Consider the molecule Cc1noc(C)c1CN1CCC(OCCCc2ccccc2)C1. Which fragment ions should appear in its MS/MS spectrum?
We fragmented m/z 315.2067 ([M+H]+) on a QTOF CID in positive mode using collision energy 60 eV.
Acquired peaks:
• [68.0496,100] (C4H6N+)
• [70.0653,18] (C4H8N+)
• [91.0546,24] (C7H7+)
• [95.0244,2]
• [110.0604,12] (C6H8NO+)
CCS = 176.7
